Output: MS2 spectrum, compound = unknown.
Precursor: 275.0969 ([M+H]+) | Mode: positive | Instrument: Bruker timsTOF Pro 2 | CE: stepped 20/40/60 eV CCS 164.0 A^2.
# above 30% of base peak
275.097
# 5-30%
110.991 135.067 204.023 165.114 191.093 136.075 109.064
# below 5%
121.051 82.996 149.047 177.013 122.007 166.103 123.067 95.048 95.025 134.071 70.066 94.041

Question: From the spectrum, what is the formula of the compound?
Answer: C13H14N4OS
Question: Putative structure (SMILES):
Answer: O=C(Nc1cncnc1N1CCCC1)c1ccsc1
